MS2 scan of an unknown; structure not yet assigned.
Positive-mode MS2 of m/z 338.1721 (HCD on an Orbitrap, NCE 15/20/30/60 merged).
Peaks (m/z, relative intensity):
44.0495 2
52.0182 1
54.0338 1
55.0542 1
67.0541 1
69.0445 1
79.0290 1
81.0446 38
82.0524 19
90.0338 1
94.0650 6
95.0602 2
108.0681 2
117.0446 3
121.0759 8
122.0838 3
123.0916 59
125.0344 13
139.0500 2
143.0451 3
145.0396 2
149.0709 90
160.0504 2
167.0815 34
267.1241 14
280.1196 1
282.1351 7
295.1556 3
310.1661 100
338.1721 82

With [M+H]+ as the ion type, we get M = 338.1721 - 1.0073 = 337.1648.
Within 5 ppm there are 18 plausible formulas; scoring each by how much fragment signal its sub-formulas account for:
C17H19N7O -0.8 ppm, 87%
C16H23N3O5 +3.1 ppm, 70%
C14H20FN7O2 -4.2 ppm, 74%
Top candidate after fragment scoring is C17H19N7O at -0.8 ppm with RDBE 12.
Major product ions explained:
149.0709 C8H9N2O+, loss of C9H11N5
123.0916 C7H11N2+, loss of C10H9N5O
122.0838 C7H10N2+, loss of C10H10N5O
121.0759 C7H9N2+, loss of C10H11N5O
94.0650 C6H8N+, loss of C11H12N6O
82.0524 C4H6N2+, loss of C13H14N5O
81.0446 C4H5N2+, loss of C13H15N5O
Each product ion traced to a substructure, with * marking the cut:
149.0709 *C(=O)c1cnc2n1CCCC2
123.0916 *c1cnc2n1CCCC2
122.0838 *c1cnc2n1CCCC2
121.0759 *c1cnc2n1CCCC2
Structure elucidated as CCn1nnnc1-c1cccc(NC(=O)c2cnc3n2CCCC3)c1; its formula is C17H19N7O.
